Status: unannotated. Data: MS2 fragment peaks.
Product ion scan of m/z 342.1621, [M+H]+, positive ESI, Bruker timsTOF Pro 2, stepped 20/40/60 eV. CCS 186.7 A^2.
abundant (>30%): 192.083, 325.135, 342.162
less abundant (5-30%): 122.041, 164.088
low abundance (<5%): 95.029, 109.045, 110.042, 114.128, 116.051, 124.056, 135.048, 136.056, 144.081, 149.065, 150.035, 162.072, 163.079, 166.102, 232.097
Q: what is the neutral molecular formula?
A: C19H20FN3O2
Q: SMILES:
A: Cc1c(NC(=O)c2ccc(N3CCCC3)c(F)c2)cccc1C(N)=O
